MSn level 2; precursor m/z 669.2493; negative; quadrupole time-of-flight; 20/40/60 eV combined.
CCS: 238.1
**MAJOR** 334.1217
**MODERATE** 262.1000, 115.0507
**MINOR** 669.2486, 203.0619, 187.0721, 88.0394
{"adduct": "[2M-H]-", "formula": "C16H18FN3O4", "fragments": "262.1000 C13H13FN3O2-; 187.0721 C7H11N2O4-; 115.0507 C4H7N2O2-", "rdbe": "9", "smiles": "CC(=O)NC(Cc1c[nH]c2cc(F)ccc12)C(=O)NCCC(=O)O", "name": "3-[2-acetamido-3-(6-fluoro-1H-indol-3-yl)propanamido]propanoic acid"}
